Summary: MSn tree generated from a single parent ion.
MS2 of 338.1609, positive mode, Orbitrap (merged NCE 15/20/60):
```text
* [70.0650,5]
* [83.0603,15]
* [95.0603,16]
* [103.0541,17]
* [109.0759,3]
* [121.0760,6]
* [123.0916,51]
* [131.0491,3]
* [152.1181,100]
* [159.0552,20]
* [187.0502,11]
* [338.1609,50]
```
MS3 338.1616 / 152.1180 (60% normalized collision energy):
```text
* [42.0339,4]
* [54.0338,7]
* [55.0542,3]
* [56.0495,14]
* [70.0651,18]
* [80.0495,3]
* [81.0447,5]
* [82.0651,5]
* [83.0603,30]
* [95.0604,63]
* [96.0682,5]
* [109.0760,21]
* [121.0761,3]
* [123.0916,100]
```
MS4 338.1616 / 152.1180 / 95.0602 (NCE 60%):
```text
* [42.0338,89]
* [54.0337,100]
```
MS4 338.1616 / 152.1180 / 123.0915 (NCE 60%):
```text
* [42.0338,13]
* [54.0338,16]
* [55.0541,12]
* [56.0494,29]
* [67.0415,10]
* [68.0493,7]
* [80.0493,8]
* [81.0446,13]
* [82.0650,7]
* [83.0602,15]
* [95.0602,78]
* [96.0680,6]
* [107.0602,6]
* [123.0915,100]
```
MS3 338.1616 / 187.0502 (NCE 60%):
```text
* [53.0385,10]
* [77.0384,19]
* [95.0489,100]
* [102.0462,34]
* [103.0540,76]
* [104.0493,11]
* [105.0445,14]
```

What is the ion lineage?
C18H20N5O2+, minus C10H6N2O2 gives C8H14N3+, minus C3H7N gives C5H7N2+
C18H20N5O2+, minus C10H6N2O2 gives C8H14N3+, minus CH3N gives C7H11N2+
C18H20N5O2+, minus C8H13N3 gives C10H7N2O2+
- Adduct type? [M+H]+
- Molecular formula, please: C18H19N5O2
- Which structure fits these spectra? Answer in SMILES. Cn1ccnc1C1CCN(C(=O)Cc2n[nH]c(=O)c3ccccc23)C1
